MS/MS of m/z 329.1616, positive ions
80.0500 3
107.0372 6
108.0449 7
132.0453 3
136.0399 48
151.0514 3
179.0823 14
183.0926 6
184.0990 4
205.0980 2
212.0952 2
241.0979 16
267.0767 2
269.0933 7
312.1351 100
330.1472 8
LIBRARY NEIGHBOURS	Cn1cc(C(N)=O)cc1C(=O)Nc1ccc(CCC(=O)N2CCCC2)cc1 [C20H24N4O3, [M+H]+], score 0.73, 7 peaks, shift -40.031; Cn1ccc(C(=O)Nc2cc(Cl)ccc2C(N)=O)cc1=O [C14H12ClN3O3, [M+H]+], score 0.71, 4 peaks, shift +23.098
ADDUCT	[M+H]+
FORMULA	C17H20N4O3
SMILES	CN(C)C(=O)Cc1ccc(NC(=O)c2cc(C(N)=O)cn2C)cc1
INSTRUMENT	Bruker timsTOF Pro 2
COLLISION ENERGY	20/40/60 eV combined
CCS	255.9
